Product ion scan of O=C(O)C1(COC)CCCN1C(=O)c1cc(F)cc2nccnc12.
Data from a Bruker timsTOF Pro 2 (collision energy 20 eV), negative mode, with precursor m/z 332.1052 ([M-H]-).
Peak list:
strong (>30%): 208.0879 228.0945 [C13H11FN3-] 256.0896 [C14H11FN3O-] 288.1164 [C15H15FN3O2-]
medium (5-30%): 174.0235 [C9H3FN2O-] 236.0829 [C14H10N3O-] 254.0927 [C14H12N3O2-] 332.1063 [C16H15FN3O4-]
weak (<5%): 147.0363 [C8H4FN2-]
Ion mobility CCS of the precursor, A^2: 171.5
